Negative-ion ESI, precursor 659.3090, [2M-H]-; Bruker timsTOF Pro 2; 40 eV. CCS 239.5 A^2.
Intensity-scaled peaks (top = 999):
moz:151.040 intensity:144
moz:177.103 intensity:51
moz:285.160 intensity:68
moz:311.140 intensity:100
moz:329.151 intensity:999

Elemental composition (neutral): C18H22N2O4
What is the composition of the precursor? C36H43N4O8-
Key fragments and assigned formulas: 329.151 C18H21N2O4-; 311.140 C18H19N2O3-; 285.160 C17H21N2O2-; 177.103 C10H13N2O-; 151.040 C8H7O3-
Inferred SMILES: CC(=O)Nc1c(C)ccc(NC(=O)C2CC=CCC2C(=O)O)c1C
